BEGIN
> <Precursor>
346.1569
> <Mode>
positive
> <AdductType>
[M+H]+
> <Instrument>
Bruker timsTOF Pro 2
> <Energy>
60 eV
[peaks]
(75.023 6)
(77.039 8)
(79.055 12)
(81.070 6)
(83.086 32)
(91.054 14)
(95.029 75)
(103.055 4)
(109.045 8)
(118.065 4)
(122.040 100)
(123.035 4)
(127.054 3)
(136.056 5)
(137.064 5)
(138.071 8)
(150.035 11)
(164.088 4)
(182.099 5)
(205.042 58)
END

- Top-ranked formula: C18H20FN3O3
- Inferred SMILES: CC1CC2(CO1)CC(NC(=O)c1nn(-c3ccc(F)cc3)cc1O)C2
